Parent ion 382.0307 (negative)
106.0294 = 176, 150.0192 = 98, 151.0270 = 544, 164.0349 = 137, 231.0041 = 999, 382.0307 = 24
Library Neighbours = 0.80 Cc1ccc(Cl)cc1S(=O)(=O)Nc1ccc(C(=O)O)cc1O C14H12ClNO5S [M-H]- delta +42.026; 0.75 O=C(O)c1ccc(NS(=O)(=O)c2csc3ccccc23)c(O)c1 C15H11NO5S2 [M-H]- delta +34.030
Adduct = [M-H]-
Neutral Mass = 383.0392
Formula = C15H8F7NO3
Precursor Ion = C15H7F7NO3-
Fragments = 231.0041 C8H2F7-; 164.0349 C8H6NO3-; 151.0270 C7H5NO3-; 150.0192 C7H4NO3-; 106.0294 C6H4NO-
Smiles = O=C(O)c1cc(NCc2c(F)c(F)c(C(F)(F)F)c(F)c2F)ccc1O
Name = Nelonemdaz
Instrument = Orbitrap ID-X
Collision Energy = 30% (normalized)
